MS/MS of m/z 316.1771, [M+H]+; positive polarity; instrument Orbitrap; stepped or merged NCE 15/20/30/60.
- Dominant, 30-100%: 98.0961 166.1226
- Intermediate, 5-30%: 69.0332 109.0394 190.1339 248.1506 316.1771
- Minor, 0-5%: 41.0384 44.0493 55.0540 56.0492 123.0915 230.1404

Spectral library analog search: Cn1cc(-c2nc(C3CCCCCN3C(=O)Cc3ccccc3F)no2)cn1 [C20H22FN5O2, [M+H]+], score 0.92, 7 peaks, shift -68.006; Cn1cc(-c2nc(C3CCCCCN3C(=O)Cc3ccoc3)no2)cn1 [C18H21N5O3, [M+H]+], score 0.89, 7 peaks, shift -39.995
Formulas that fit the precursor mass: C16H21N5O2 (+0.9 ppm), C11H24F3N5S (-2.0 ppm), C16H29NOS2 (+2.4 ppm), C13H22FN5O3 (-2.7 ppm); 11 CHNOPSFCl formulas within 5 ppm
Which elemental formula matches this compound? C16H21N5O2
Functional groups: amide; pyrazole
Please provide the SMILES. Cn1cc(-c2nc(C3CCCCCN3C(=O)C3CC3)no2)cn1
